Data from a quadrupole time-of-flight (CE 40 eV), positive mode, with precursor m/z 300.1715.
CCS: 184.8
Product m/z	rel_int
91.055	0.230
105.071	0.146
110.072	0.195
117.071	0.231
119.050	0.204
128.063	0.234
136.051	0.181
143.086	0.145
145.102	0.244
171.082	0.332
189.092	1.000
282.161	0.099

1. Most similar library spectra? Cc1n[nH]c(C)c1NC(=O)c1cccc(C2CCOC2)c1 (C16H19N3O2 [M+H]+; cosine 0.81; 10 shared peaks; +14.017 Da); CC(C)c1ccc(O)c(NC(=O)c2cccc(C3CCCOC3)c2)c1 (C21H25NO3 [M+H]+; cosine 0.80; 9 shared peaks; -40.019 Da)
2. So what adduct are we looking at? [M+H]+
3. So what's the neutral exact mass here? 299.1634
4. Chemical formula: C17H21N3O2
5. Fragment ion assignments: 189.092 C12H13O2+; 171.082 C12H11O+; 145.102 C11H13+; 128.063 C10H8+; 117.071 C9H9+
6. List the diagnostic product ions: 91.055 = benzyl/tropylium
7. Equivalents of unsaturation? 9
8. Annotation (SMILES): Cc1n[nH]c(C)c1NC(=O)c1cccc(C2CCCOC2)c1
